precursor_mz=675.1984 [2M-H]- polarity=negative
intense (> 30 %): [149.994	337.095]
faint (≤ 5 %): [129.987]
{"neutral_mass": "338.1013", "formula": "C15H16F2N4OS", "precursor_ion": "C30H31F4N8O2S2-", "smiles": "O=C(NCC1CCCc2ccccc21)Nc1nnc(C(F)F)s1", "instrument": "Bruker timsTOF Pro 2", "collision_energy": "stepped 20/40/60 eV", "ccs": "257.7"}
